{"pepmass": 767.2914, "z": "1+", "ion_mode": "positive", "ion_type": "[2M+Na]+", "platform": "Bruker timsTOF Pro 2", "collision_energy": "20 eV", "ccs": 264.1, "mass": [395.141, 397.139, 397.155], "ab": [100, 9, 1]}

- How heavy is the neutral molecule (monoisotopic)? 372.1508
- Molecular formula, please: C20H24N2O3S
- Double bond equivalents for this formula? 10
